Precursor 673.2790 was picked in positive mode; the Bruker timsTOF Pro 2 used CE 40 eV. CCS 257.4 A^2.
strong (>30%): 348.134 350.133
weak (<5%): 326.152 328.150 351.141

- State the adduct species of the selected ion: [2M+Na]+
- Molecular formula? C17H24ClNO3
- Elemental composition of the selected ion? C34H48Cl2N2NaO6+
